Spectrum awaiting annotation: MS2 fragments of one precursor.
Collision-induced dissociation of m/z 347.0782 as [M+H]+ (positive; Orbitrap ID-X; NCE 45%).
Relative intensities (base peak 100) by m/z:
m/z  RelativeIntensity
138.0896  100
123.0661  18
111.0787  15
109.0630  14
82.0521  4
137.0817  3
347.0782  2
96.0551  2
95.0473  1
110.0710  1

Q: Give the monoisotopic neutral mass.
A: 346.0711
Q: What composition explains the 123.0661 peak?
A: C5H7N4+
Q: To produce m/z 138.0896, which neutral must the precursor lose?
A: C7H4F3O2S
Q: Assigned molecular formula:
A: C13H13F3N4O2S
Q: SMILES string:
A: CN(C)c1ncc(NS(=O)(=O)c2cccc(C(F)(F)F)c2)cn1
